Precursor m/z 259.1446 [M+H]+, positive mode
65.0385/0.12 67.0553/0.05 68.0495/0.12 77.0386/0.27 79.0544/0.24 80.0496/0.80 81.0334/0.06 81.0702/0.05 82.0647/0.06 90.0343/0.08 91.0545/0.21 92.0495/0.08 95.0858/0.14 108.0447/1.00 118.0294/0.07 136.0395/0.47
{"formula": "C15H18N2O2", "fragments": "136.0395 C7H6NO2+; 108.0447 C6H6NO+; 80.0496 C5H6N+; 79.0544 C6H7+; 77.0386 C6H5+", "name": "5-(2,3,3a,4,7,7a-hexahydro-1H-isoindole-2-carbonyl)-4-methyl-1,2-dihydropyridin-2-one", "smiles": "Cc1cc(=O)[nH]cc1C(=O)N1CC2CC=CCC2C1", "instrument": "Bruker timsTOF Pro 2", "collision_energy": "60 eV", "ccs": "165.3"}
